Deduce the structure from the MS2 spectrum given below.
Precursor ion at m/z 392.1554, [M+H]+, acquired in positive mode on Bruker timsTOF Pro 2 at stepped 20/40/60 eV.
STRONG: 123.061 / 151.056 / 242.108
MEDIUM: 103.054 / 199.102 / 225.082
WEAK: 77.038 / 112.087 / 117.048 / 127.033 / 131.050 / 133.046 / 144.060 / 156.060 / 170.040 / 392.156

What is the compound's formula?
C18H22FN5O2S
functional_groups:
aniline nitrogen; urea; benzene ring; piperazine; aryl fluoride
2D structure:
CCc1nsc(N2CCN(C(=O)NC3CCOc4c(F)cccc43)CC2)n1
Structure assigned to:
4-(3-ethyl-1,2,4-thiadiazol-5-yl)-N-[(4S)-8-fluoro-3,4-dihydro-2H-1-benzopyran-4-yl]piperazine-1-carboxamide
